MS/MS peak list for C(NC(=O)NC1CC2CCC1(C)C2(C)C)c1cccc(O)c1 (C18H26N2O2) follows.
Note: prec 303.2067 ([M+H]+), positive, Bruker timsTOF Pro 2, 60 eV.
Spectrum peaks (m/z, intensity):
Product m/z  norm. int.         ion
===================================
    67.0542          10       C5H7+
    77.0390          40       C6H5+
    79.0546          53       C6H7+
    81.0703          97       C6H9+
    91.0551           4       C7H7+
    93.0702           5       C7H9+
    95.0863          24      C7H11+
   107.0499         100      C7H7O+
   116.0512           2      C8H6N+
